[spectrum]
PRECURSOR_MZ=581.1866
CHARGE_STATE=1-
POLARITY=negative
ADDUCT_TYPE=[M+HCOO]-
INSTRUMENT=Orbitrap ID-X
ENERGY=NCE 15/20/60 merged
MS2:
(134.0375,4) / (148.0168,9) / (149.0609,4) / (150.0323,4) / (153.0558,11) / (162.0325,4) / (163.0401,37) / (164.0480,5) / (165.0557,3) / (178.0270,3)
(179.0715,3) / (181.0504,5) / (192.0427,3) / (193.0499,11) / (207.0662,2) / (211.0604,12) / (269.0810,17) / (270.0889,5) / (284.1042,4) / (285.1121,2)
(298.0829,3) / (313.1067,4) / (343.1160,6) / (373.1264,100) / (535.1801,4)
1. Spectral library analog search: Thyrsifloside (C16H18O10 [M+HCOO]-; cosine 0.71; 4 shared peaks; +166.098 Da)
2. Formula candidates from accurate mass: C24H34ClN6O2PS (-1.1 ppm), C26H32O12 (-1.8 ppm), C16H33Cl2F2N10O2P (+2.5 ppm), C17H34F2N6O7S2 (-2.7 ppm); 250 CHNOPSFCl formulas within 5 ppm
3. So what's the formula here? C26H32O12
4. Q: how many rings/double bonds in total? 11
5. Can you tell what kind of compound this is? Lignans, neolignans and related compounds / Lignan glycosides
6. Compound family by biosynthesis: Shikimates and Phenylpropanoids; Lignans
7. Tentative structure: COc1cc(C2OCC3C(c4ccc(OC5OC(CO)C(O)C(O)C5O)c(OC)c4)OCC23O)ccc1O
8. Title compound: 8-Hydroxypinoresinol 4'-glucoside
9. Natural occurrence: Valeriana prionophylla, Eucommia ulmoides
